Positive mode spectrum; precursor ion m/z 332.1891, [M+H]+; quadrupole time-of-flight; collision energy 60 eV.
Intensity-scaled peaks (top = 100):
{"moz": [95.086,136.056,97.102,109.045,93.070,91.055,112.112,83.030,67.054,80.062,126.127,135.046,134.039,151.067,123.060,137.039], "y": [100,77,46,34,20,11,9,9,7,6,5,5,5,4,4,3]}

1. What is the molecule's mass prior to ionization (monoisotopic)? 331.1808
2. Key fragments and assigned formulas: 109.045 C7H6F+; 97.102 C7H13+; 95.086 C7H11+
3. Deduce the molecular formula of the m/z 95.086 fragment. C7H11+
4. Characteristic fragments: 109.045 = fluorobenzyl
5. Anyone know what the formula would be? C17H22FN5O
6. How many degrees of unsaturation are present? 9
7. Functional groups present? amide, benzene ring, aryl fluoride
8. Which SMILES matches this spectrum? Cc1cc(-c2nnn(CC(=O)NC3CCC(C)CC3)n2)ccc1F
